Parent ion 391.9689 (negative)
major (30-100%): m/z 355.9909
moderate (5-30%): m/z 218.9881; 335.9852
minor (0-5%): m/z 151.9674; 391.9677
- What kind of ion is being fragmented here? [M+Cl]-
- What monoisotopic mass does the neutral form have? 357.0005
- Which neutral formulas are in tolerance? C15H13Cl2NO3S (+0.5 ppm), C10H4FN5O9 (+0.5 ppm), C12H14Cl2FNO4S (-2.7 ppm); 69 CHNOPSFCl formulas within 5 ppm
- Write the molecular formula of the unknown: C12H14Cl2FNO4S
- What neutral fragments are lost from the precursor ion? ClH (hydrogen chloride) to 355.9909
- Structure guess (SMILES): CS(=O)(=O)c1ccc(C(O)C(CF)NC(=O)C(Cl)Cl)cc1
- Proposed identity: Florfenicol
- Instrument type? Orbitrap ID-X
- Which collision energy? NCE 15
